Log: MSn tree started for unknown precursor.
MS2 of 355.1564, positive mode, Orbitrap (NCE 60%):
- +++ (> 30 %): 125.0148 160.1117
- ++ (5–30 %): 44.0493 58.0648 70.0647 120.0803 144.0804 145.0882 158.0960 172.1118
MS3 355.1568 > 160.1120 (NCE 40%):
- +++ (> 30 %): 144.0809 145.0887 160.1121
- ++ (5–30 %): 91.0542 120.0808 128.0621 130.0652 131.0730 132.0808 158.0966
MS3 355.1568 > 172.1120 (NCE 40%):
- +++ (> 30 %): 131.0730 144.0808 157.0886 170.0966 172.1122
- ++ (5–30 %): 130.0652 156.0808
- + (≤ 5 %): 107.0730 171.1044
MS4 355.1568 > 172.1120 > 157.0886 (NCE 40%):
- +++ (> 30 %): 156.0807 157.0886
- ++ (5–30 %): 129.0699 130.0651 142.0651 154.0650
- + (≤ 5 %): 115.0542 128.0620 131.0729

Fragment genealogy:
C21H24ClN2O+ -(C10H10ClNO)-> C11H14N+
C21H24ClN2O+ -(C9H10ClNO)-> C12H14N+ -(CH3)-> C11H11N+
Question: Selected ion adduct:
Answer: [M+H]+
Question: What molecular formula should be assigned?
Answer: C21H23ClN2O
Question: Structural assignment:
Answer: CN1CCC2C(C1)c1cc(C)ccc1N2C(=O)Cc1ccc(Cl)cc1
